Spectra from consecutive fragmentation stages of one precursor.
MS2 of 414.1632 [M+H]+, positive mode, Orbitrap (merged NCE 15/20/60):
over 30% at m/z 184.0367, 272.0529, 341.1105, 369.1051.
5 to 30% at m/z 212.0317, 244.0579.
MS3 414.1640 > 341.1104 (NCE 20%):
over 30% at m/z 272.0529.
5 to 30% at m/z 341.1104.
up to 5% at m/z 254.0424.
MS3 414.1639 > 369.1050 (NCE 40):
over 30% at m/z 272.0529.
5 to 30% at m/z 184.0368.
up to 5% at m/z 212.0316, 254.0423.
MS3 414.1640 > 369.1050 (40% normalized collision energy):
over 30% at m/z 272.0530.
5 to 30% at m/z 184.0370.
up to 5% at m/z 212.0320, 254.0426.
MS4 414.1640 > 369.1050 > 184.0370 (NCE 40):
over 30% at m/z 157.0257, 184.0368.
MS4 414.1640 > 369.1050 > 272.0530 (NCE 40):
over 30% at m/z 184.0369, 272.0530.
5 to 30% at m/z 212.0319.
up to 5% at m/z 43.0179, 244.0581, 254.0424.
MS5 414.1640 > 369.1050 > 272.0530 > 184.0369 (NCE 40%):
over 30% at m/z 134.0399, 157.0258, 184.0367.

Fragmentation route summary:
C19H23F3N3O4+ -(C3H7NO)-> C16H16F3N2O3+
C19H23F3N3O4+ -(C2H7N)-> C17H16F3N2O4+ -(C8H11NO4)-> C9H5F3N+
Question: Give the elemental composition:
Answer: C19H22F3N3O4
Question: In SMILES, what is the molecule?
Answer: COCCN(CC(=O)N(C)C)C(=O)c1nc(-c2cccc(C(F)(F)F)c2)oc1C
